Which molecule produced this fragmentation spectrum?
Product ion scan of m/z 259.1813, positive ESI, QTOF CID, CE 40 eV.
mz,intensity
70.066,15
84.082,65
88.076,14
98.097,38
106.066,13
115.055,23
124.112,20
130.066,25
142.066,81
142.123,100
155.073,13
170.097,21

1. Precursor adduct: [M+H]+
2. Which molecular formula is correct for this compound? C16H22N2O
3. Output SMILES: CC(O)CN1CCC(c2c[nH]c3ccccc23)CC1
